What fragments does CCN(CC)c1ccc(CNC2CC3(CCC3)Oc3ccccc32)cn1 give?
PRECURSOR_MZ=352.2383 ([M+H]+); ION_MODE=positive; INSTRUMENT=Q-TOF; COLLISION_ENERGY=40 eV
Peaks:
FAINT, ≤ 5 % at m/z 136.0996 [C8H12N2+] / 148.1132 [C10H14N+] / 150.1026 [C8H12N3+] / 151.1236 [C9H15N2+] / 178.1334 [C10H16N3+].
MODERATE, 5–30 % at m/z 135.0921 [C8H11N2+] / 137.1076 [C8H13N2+] / 163.1232 [C10H15N2+] / 188.1077 [C12H14NO+].
INTENSE, > 30 % at m/z 165.1392 [C10H17N2+].
